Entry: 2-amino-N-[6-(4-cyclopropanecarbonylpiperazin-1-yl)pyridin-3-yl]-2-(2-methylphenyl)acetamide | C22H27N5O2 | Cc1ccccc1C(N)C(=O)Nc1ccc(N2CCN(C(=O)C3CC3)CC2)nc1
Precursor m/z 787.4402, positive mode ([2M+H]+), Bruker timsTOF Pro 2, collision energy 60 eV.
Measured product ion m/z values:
LARGE [above 30% of base peak]: 309.1711; 377.1981
MEDIUM [5-30%]: 245.1401; 247.1546; 326.1974; 349.2017; 394.2233
SMALL [below 5%]: 120.0806; 179.1295; 188.1074
Collision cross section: 278.9
